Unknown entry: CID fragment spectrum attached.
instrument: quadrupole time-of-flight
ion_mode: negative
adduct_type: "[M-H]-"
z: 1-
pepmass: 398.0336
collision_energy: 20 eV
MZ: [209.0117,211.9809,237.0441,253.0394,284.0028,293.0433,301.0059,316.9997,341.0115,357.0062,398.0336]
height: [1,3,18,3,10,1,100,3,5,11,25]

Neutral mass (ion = [M-H]-): 398.0336 + 1.0073 = 399.0409 Da.
Mass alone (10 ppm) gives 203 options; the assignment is C14H14ClN5O5S, error +1.2 ppm, RDBE 10.
Reading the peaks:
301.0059 C11H10ClN2O4S-, loss of C3H3N3O
237.0441 C11H10ClN2O2-, loss of C3H3N3O3S
Assign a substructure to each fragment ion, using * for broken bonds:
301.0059 *S(=O)(=O)c1cnc2c(Cl)c(C(=O)OCC)n(C)c2c1
237.0441 *c1cnc2c(Cl)c(C(=O)OCC)n(C)c2c1
ID: CCOC(=O)c1c(Cl)c2ncc(S(=O)(=O)Nc3nonc3C)cc2n1C  FORMULA: C14H14ClN5O5S
